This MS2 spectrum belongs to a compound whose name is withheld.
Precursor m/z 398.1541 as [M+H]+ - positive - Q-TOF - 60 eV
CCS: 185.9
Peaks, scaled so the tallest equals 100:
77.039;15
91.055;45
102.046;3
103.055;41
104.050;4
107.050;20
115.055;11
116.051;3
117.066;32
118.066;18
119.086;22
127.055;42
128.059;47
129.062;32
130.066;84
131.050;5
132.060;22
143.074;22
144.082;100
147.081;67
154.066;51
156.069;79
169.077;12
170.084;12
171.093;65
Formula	C21H23N3O3S
Smiles	Cc1ccn(-c2ccccc2CNS(=O)(=O)CCc2ccc3c(c2)CCO3)n1
Name	2-(2,3-dihydro-1-benzofuran-5-yl)-N-{[2-(3-methyl-1H-pyrazol-1-yl)phenyl]methyl}ethane-1-sulfonamide
